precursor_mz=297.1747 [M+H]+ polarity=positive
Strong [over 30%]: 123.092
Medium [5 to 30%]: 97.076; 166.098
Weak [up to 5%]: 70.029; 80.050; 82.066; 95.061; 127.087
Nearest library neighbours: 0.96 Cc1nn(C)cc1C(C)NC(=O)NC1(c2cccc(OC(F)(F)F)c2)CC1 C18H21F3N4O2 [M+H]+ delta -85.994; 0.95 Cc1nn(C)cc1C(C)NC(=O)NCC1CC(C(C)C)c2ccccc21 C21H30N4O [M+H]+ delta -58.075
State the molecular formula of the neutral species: C14H24N4OS
Write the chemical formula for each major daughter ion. 166.098 C8H12N3O+; 123.092 C7H11N2+; 97.076 C5H9N2+; 82.066 C5H8N+
Putative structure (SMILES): CSC1CCC(NC(=O)NC(C)c2cn(C)nc2C)C1
Instrument: Bruker timsTOF Pro 2
CE: 40 eV
CCS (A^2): 181.9
